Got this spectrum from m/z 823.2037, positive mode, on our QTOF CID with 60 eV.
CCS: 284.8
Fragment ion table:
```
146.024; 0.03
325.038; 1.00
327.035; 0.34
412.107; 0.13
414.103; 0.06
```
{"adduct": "[2M+H]+", "formula": "C21H18ClN3O4", "fragments": "412.107 C21H19ClN3O4+, 325.038 C17H10ClN2O3+", "name": "3-(3-chlorophenyl)-N-[3-(morpholine-4-carbonyl)phenyl]-1,2-oxazole-5-carboxamide", "smiles": "O=C(Nc1cccc(C(=O)N2CCOCC2)c1)c1cc(-c2cccc(Cl)c2)no1"}
